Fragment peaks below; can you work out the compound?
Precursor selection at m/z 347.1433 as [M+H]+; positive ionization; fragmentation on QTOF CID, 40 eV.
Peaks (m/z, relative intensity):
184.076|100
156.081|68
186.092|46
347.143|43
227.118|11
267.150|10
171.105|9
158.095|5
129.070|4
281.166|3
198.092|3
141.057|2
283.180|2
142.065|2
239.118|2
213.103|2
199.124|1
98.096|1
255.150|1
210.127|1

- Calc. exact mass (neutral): 346.1351
- Deduce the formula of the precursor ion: C18H23N2O3S+
- Assign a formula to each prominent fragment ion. 281.166 C18H21N2O+; 267.150 C17H19N2O+; 227.118 C14H15N2O+; 186.092 C12H12NO+; 184.076 C12H10NO+; 158.095 C11H12N+; 156.081 C11H10N+
- Annotate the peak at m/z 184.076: C12H10NO+
- The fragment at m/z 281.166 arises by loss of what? H2O2S
- Neutral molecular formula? C18H22N2O3S
- What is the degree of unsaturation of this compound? 9
- Functional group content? amide, benzene ring, pyridine
- Tentative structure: Cc1ccc2cc(C(=O)N3CCS(=O)(=O)C(C)(C)C3)c(C)nc2c1
